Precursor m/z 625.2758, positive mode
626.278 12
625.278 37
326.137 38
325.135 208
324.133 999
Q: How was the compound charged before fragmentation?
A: [2M+Na]+
Q: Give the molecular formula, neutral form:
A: C16H19N3O3
Q: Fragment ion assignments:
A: 324.133 C16H19N3NaO3+
Q: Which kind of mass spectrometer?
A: Bruker timsTOF Pro 2
Q: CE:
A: 20 eV
Q: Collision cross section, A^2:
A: 248.1
